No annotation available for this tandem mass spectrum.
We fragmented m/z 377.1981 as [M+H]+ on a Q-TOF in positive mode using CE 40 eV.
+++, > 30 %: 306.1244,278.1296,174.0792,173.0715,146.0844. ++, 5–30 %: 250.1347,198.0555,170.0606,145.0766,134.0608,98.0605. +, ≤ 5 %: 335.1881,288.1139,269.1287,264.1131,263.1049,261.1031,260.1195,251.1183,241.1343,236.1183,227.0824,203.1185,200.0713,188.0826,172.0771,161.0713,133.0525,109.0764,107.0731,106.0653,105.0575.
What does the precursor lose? C4H9N (pyrrolidine) to 306.1244. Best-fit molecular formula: C22H24N4O2. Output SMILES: Cc1c(NCc2cc(=O)n3cccc(C)c3n2)cccc1C(=O)N1CCCC1.
